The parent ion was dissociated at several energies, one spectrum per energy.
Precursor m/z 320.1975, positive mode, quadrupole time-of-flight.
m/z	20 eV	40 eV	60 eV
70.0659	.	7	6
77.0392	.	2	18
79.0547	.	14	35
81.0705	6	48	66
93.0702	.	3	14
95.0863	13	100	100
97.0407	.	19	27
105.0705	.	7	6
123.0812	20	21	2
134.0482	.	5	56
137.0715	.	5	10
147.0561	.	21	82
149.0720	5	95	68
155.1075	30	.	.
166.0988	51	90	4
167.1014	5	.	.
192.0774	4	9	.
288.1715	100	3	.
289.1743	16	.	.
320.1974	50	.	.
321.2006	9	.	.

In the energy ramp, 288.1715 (C16H22N3O2+) starts as the base peak and 95.0863 (C7H11+) ends as it.
{"adduct": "[M+H]+", "formula": "C17H25N3O3", "smiles": "COC1CCCC(CC(=O)N2CCCC2c2ccc(O)nn2)C1"}
